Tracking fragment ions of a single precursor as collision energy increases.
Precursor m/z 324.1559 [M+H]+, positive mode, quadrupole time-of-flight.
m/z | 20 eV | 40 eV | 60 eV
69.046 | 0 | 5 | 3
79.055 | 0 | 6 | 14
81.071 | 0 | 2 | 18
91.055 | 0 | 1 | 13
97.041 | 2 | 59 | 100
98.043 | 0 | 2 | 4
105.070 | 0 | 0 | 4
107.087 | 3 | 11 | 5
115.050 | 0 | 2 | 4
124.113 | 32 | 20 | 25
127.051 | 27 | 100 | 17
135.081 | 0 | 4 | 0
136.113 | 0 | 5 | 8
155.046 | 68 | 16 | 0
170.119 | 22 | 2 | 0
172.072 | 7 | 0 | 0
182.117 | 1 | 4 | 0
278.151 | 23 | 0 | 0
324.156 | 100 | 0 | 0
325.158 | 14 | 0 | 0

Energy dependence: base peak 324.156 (C15H22N3O5+) at low CE -> 97.041 (C4H5N2O+) at high CE.
Fragments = 278.151 C14H20N3O3+; 170.119 C9H16NO2+; 155.046 C6H7N2O3+; 127.051 C5H7N2O2+; 124.113 C8H14N+; 107.087 C8H11+; 97.041 C4H5N2O+; 91.055 C7H7+
Formula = C15H21N3O5
Smiles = Cc1noc(COCC(=O)N2C(C(=O)O)CC3CCCCC32)n1
Name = 1-{2-[(3-methyl-1,2,4-oxadiazol-5-yl)methoxy]acetyl}-octahydro-1H-indole-2-carboxylic acid
